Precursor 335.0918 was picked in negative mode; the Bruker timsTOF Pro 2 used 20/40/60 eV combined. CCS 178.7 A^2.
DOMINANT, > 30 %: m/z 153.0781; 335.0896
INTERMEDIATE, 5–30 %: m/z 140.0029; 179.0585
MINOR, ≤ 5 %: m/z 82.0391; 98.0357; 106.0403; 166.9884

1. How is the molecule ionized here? [M-H]-
2. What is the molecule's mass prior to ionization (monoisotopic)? 336.0989
3. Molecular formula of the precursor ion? C15H16ClN4O3-
4. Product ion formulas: 153.0781 C6H9N4O-; 98.0357 C3H4N3O-
5. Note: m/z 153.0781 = C6H9N4O-
6. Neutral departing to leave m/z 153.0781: C9H7ClO2
7. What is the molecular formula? C15H17ClN4O3
8. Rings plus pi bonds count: 9
9. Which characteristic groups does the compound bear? amide, methoxy, benzene ring, aryl chloride
10. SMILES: COc1cccc(Cl)c1CC(=O)NC1CCOC1c1ncn[nH]1
